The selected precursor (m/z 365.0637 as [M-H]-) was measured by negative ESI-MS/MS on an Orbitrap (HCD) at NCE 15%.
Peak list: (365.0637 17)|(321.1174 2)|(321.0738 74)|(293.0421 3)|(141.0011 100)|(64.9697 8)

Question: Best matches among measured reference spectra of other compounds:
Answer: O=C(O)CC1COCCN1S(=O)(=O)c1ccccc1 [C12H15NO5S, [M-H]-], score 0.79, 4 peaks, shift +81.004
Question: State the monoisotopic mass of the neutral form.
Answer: 366.0708
Question: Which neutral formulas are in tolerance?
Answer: C9H20Cl2N4O7 (+0.2 ppm), C16H18N2O4S2 (+0.5 ppm), C15H20ClFO5S (+1.6 ppm), C10H15ClF4N4O4 (-2.2 ppm), C9H21ClFN4O4PS (+4.4 ppm); 77 CHNOPSFCl formulas within 5 ppm
Question: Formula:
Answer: C16H18N2O4S2
Question: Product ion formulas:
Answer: 321.0738 C15H17N2O2S2-; 141.0011 C6H5O2S-; 64.9697 HO2S-
Question: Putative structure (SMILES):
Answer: O=C(O)C(c1ccsc1)N1CCN(S(=O)(=O)c2ccccc2)CC1
